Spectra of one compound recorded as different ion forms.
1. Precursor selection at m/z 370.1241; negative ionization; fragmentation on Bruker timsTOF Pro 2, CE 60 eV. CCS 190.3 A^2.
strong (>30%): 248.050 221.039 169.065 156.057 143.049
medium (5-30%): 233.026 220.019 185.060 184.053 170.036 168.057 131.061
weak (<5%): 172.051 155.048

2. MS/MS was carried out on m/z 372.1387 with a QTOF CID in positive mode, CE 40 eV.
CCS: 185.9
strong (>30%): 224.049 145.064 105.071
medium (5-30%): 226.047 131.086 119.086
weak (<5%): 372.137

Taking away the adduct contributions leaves 371.1314 from 370.1241 as [M-H]-, 371.1314 from 372.1387 as [M+H]+.
Based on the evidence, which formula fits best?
C19H21N3O3S
Major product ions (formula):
from the [M+H]+ precursor, 145.064 C10H9O+; 131.086 C10H11+; 119.086 C9H11+; 105.071 C8H9+
Top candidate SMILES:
Cc1ccccc1CC(CO)Nc1ncnc2ccc(S(C)(=O)=O)cc12
